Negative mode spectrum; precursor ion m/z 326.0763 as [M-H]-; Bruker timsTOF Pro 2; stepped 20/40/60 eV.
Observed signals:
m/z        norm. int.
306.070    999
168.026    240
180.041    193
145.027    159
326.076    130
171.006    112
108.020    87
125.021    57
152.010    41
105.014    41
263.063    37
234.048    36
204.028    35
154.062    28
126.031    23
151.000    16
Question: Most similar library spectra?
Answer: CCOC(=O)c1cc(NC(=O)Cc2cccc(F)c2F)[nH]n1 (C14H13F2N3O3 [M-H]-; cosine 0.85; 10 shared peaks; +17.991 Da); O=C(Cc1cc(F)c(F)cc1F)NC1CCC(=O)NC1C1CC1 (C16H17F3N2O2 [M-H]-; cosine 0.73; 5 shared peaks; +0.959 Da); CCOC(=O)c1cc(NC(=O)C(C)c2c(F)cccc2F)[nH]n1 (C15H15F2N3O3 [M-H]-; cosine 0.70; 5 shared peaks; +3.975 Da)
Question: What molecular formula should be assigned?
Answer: C14H12F3N3O3
Question: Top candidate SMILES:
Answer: CCOC(=O)c1cc(NC(=O)Cc2cc(F)c(F)cc2F)[nH]n1
Question: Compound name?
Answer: ethyl 5-[2-(2,4,5-trifluorophenyl)acetamido]-1H-pyrazole-3-carboxylate
